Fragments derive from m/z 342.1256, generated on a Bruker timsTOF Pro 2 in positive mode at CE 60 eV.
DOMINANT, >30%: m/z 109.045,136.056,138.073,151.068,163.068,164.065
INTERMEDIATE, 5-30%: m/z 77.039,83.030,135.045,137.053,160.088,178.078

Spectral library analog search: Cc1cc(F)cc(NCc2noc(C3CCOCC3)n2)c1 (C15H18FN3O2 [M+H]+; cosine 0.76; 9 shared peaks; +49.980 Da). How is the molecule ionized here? [M+H]+. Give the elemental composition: C18H16FN3O3. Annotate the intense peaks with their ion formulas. 164.065 C8H7FN3+, 138.073 C8H9FN+, 109.045 C7H6F+. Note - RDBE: 12. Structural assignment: Cc1cc(F)cc(NCc2noc(C3COc4ccccc4O3)n2)c1.
